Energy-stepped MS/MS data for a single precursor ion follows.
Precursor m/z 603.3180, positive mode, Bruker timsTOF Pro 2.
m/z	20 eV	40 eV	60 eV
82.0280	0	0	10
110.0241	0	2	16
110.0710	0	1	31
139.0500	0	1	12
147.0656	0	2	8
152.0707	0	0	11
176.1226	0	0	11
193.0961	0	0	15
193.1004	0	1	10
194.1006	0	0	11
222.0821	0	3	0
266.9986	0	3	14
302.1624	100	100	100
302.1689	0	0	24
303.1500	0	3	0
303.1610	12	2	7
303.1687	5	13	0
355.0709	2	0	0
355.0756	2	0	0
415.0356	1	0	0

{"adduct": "[2M+H]+", "fragments": "302.1624 C15H20N5O2+; 193.0961 C10H13N2O2+; 152.0707 C8H10NO2+; 139.0500 C6H7N2O2+; 110.0710 C5H8N3+; 110.0241 C5H4NO2+", "formula": "C15H19N5O2", "smiles": "Cc1ccc(NC2CCN(C(=O)c3cc(C)no3)CC2)nn1"}
